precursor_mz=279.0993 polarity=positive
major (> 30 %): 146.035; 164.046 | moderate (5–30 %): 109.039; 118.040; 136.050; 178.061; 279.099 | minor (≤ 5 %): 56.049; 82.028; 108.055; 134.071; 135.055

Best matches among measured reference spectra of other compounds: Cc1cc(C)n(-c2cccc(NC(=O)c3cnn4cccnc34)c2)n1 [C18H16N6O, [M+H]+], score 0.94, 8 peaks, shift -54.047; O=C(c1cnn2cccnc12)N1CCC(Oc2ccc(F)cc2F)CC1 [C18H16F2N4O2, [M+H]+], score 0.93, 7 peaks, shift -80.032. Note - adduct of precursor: [M+H]+. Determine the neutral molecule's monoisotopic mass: 278.0916. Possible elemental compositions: C11H19O6P (+0.4 ppm), C11H19FN2OS2 (-0.9 ppm), C14H10N6O (+1.5 ppm); 16 CHNOPSFCl formulas within 5 ppm. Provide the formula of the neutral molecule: C14H10N6O. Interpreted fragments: 146.035 C7H4N3O+; 118.040 C6H4N3+. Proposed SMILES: O=C(Nc1ccc2cn[nH]c2c1)c1cnn2cccnc12. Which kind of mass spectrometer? Orbitrap ID-X. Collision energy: NCE 20/30/60 merged.
